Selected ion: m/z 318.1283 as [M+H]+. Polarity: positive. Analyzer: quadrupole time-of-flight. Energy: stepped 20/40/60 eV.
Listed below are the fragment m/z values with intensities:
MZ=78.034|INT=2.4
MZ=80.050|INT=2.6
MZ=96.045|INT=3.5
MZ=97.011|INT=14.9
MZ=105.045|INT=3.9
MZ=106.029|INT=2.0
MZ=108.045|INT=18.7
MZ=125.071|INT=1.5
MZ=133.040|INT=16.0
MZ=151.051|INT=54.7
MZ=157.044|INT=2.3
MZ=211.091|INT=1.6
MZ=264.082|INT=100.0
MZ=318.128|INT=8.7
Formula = C16H19N3O2S
Smiles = O=C(NCc1ccc(OCC2CC2)nc1)NCc1cccs1
